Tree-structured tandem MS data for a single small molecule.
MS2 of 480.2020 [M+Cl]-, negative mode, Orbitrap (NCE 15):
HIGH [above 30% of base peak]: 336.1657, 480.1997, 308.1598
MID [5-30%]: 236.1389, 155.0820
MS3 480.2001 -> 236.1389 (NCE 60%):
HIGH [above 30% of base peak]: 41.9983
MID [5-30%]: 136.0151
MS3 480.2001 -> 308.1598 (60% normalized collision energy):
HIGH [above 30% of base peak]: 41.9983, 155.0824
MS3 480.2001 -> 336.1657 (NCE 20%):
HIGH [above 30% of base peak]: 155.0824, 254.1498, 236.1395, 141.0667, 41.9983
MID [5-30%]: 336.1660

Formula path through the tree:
C22H31ClN5O5- -(C10H13ClN2O3)-> C12H18N3O2-
C22H31ClN5O5- -(C7H9ClN2O)-> C15H22N3O4-
C22H31ClN5O5- -(C7H9ClO)-> C15H22N5O4-
{"formula": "C22H31N5O5", "smiles": "CC(C)CC(NC(=O)OCc1ccccc1)C(=O)NC(C(=O)NCC(=O)C=[N+]=[N-])C(C)C", "name": "Z-Lvg-chn2"}
